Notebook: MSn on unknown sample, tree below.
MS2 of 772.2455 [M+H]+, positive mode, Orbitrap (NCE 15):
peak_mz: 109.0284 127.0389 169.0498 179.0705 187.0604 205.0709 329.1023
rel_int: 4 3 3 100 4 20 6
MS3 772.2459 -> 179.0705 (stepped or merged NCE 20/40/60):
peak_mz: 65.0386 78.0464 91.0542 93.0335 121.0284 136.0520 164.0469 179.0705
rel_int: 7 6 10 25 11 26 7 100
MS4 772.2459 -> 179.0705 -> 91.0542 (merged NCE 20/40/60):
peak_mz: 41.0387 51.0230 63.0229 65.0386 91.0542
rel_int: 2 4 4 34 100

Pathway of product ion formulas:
C37H42NO17+ -(C27H31NO14)-> C10H11O3+ -(C3H4O3)-> C7H7+
{"formula": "C37H41NO17", "class": "Hydrolyzable tannins", "name": "Amidepsine H", "smiles": "COc1cc(C)c(C(=O)Oc2cc(C)c(C(=O)Oc3cc(C)c(C(=O)NC(C)C(=O)O)c(O)c3)c(OC3OC(CO)C(O)C(O)C3OC(C)=O)c2)c(OC)c1"}
